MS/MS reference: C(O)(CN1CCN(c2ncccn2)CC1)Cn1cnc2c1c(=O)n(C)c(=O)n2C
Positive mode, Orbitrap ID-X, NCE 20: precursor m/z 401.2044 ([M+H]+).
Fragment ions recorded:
ABUNDANT (30-100%): 401.2042
LESS ABUNDANT (5-30%): 122.0711; 221.1398
